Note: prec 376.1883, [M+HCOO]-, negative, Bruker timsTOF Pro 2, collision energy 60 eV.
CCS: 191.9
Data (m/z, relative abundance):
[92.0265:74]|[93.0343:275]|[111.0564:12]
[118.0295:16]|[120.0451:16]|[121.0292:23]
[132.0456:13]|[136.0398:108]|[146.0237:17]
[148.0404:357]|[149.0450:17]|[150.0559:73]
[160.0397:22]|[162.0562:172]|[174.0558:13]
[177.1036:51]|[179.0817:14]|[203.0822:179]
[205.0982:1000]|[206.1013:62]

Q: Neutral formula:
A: C18H25N3O3
Q: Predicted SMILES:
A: O=C(NCC1CCCC1)N1CCN(C(=O)c2cccc(O)c2)CC1
